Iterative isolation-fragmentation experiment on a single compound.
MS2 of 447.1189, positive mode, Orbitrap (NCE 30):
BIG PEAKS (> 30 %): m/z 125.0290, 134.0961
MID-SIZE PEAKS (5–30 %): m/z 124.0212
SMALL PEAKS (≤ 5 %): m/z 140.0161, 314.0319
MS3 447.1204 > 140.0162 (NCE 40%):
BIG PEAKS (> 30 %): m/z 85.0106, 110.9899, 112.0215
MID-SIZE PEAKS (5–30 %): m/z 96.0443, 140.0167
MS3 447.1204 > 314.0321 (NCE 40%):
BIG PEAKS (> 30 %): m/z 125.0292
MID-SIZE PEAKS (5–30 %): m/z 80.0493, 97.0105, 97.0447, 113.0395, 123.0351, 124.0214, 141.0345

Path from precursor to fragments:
C22H24FN2O3S2+ -(C16H18FNO2S)-> C6H6NOS+
C22H24FN2O3S2+ -(C9H11N)-> C13H13FNO3S2+
How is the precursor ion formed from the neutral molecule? [M+H]+. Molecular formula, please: C22H23FN2O3S2. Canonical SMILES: COc1ccc(F)cc1S(=O)(=O)NCC(c1cccs1)N1CCc2ccccc2C1.
